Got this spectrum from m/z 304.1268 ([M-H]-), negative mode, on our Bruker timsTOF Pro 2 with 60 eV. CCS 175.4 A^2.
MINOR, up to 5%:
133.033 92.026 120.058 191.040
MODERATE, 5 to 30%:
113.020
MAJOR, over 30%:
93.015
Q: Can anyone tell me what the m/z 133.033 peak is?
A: C8H4FN-
Q: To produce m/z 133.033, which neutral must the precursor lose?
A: C8H12FN2O
Q: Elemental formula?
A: C16H17F2N3O
Q: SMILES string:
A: CCn1cc(C(=O)NC(c2cc(F)ccc2F)C2CC2)cn1
